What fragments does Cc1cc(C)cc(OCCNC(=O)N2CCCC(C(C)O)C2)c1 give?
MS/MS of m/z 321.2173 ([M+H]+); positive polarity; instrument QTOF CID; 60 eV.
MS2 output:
70.0659 0.58 (C4H8N+), 82.0657 0.50 (C5H8N+), 83.0736 0.51 (C5H9N+), 84.0814 0.80 (C5H10N+), 99.0559 0.29 (C4H7N2O+), 112.1127 1.00 (C7H14N+), 113.0717 0.46 (C5H9N2O+), 153.1029 0.37 (C8H13N2O+)
Collision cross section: 182.9
